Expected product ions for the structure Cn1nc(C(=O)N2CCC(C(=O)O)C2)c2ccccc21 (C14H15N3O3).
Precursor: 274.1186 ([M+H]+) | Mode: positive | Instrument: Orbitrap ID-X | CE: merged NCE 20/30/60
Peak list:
159.0551 100 C9H7N2O+
177.0659 19
274.1188 18 C14H16N3O3+
104.0495 16
95.0492 6
98.0599 3 C5H8NO+
131.0604 3 C8H7N2+
